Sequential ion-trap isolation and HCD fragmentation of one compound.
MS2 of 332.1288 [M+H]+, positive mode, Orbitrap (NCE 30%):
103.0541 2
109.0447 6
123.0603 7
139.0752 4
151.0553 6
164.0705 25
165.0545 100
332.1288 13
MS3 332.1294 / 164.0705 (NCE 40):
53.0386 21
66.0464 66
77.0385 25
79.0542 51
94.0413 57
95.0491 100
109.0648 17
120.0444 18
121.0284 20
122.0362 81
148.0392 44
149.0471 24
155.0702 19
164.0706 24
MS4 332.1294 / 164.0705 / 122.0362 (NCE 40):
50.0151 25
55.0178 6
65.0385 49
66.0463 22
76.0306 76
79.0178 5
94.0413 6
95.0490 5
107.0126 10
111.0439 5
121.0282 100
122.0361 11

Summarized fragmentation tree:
C18H19FNO4+, minus C9H9FO2 gives C9H10NO2+, minus C2H4N gives C7H6O2+
Question: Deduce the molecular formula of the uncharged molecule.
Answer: C18H18FNO4
Question: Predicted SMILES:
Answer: COc1ccc(C(=O)NC2(c3ccccc3F)COC2)cc1OC
